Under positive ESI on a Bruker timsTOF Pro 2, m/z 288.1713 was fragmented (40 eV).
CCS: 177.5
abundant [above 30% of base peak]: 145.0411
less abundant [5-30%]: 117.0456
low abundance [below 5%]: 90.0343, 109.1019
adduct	[M+H]+
neutral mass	287.1634
fragments	145.0411 C8H5N2O+, 117.0456 C7H5N2+
formula	C16H21N3O2
groups	amide; alcohol; pyridine
smiles	OC1(CNC(=O)c2cc3cccnc3[nH]2)CCC(C)CC1
